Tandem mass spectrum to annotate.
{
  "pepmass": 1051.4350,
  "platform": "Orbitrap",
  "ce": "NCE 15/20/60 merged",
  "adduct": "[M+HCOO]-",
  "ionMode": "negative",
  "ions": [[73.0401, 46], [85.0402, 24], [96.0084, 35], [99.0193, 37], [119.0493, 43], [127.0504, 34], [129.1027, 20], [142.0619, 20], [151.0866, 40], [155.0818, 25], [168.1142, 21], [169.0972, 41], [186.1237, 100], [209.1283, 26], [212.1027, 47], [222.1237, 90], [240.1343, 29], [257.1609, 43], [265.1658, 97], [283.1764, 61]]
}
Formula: C43H66N12O12S2. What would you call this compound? oxystin. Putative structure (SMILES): CCC(C)C1NC(=O)C(Cc2ccc(O)cc2)NC(=O)C(N)CSSCC(C(=O)N2CCCC2C(=O)NC(CC(C)C)C(=O)NCC(N)=O)NC(=O)C(CC(N)=O)NC(=O)C(CCC(N)=O)NC1=O. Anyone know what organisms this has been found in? Oxystelma esculentum.
